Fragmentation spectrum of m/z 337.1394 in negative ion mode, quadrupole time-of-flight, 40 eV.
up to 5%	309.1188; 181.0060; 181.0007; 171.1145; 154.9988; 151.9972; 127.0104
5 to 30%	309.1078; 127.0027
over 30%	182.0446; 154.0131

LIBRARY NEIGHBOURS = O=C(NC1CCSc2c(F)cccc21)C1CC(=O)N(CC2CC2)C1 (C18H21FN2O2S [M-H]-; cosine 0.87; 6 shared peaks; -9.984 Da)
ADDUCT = [M-H]-
CANDIDATE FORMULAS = C17H23FN2O2S (+0.7 ppm), C18H27O2PS (-0.8 ppm), C9H22ClF3N6O2 (+6.5 ppm), C14H24ClF5O (+9.1 ppm), C13H24F5O2P (+9.7 ppm); 53 CHNOPSFCl formulas within 10 ppm
FORMULA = C17H23FN2O2S
FRAGMENTS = 182.0446 C9H9FNS-; 154.0131 C7H5FNS-; 127.0027 C6H4FS-
GROUPS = amide, alcohol, tertiary amine, thioether, benzene ring, aryl fluoride
SMILES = CN(CC(=O)NC1CCSc2c(F)cccc21)C1CCCC1O
NAME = N-(8-fluoro-3,4-dihydro-2H-1-benzothiopyran-4-yl)-2-[(2-hydroxycyclopentyl)(methyl)amino]acetamide
